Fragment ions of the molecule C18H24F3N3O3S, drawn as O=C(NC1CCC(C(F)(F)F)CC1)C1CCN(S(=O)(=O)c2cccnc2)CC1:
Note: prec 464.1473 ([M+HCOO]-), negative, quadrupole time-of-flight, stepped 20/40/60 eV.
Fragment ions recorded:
78.035 = 3
93.046 = 3
141.997 = 18
157.008 = 35
398.134 = 2
418.143 = 100
464.149 = 6
